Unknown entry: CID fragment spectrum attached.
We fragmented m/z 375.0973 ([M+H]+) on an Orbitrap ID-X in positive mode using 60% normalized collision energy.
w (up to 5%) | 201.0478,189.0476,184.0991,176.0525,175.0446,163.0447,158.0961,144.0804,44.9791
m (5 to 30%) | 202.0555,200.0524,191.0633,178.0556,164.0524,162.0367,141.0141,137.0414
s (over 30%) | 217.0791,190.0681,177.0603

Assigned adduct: [M+H]+. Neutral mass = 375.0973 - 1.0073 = 374.0900 Da.
Taking C19H16F2N2O2S from the 78 candidates at 5 ppm (-0.1 ppm error, RDBE 12).
Key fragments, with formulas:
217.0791 C12H13N2S+, loss of C7H4F2O2
202.0555 C11H10N2S+, loss of C8H7F2O2
190.0681 C11H12NS+, loss of C8H5F2NO2
178.0556 C9H10N2S+, loss of C10H7F2O2
164.0524 C9H10NS+, loss of C10H7F2NO2
162.0367 C9H8NS+, loss of C10H9F2NO2
141.0141 C7H3F2O+, loss of C12H14N2OS
Which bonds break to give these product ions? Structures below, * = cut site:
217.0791 *C1CN(c2nc3c(C)ccc(C)c3s2)C1
178.0556 *N(*)c1nc2c(C)ccc(C)c2s1
164.0524 *c1nc2c(C)ccc(C)c2s1
162.0367 *c1nc2c(C)ccc(C)c2s1
Taken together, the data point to c1(C(=O)OC2CN(c3nc4c(C)ccc(C)c4s3)C2)c(F)cccc1F (C19H16F2N2O2S).
